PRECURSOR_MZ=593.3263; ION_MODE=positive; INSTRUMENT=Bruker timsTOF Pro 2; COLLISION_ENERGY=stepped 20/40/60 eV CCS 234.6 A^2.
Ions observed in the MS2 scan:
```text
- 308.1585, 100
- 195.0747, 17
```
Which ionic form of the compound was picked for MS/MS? [2M+Na]+. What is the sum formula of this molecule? C13H23N3O4. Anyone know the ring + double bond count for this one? 4. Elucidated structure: CCC(C)C(NC(=O)C1CCCN(C(N)=O)C1)C(=O)O.
